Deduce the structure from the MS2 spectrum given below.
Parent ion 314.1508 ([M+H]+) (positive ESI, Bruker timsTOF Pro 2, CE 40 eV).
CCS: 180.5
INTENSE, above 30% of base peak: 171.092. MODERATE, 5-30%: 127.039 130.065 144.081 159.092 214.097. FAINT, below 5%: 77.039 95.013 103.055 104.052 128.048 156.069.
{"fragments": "214.097 C12H12N3O+; 171.092 C11H11N2+; 159.092 C10H11N2+; 156.069 C10H8N2+; 127.039 C6H7O3+; 95.013 C5H3O2+", "diagnostic_ions": "77.039 = phenyl", "formula": "C17H19N3O3", "rdbe": "10", "smiles": "COC(=O)C1(C(=O)NCc2cn(-c3ccccc3)nc2C)CC1"}
